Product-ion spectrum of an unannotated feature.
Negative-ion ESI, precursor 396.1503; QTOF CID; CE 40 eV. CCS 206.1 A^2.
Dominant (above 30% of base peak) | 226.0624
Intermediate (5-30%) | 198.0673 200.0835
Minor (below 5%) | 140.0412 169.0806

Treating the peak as [M-H]- leaves a neutral of 396.1503 + 1.0073 = 397.1576 Da.
Elemental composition C20H23N5O2S (+0.8 ppm, RDBE 12), picked from 108 formulas within 10 ppm.
Top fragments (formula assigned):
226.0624 C12H8N3O2-, loss of C8H14N2S
200.0835 C11H10N3O-, loss of C9H12N2OS
198.0673 C11H8N3O-, loss of C9H14N2OS
169.0806 C8H13N2S-, loss of C12H9N3O2
Putative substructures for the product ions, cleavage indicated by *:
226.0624 *C(=O)Cc1c(C)nc(-c2cccnc2)[nH]c1=O
200.0835 *Cc1c(C)nc(-c2cccnc2)[nH]c1=O
198.0673 *Cc1c(C)nc(-c2cccnc2)[nH]c1=O
169.0806 *Nc1nc(CCC)c(CC)s1
Pretty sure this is CCCc1nc(NC(=O)Cc2c(C)nc(-c3cccnc3)[nH]c2=O)sc1CC - formula checks out as C20H23N5O2S.
